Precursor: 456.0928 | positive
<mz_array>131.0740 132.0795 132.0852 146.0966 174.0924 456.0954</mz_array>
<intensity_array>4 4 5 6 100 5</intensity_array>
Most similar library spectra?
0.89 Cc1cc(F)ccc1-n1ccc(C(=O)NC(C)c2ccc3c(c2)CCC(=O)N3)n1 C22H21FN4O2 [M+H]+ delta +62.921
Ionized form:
[M+H]+
State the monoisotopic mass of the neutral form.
455.0845
What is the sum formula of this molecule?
C22H22BrN3O3
Write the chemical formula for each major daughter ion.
174.0924 C11H12NO+, 146.0966 C10H12N+, 131.0740 C9H9N+
rdbe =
13
Report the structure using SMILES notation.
CC(NC(=O)C1CC(=O)N(c2ccccc2Br)C1)c1ccc2c(c1)CCC(=O)N2
MS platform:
Bruker timsTOF Pro 2
Energy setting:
stepped 20/40/60 eV
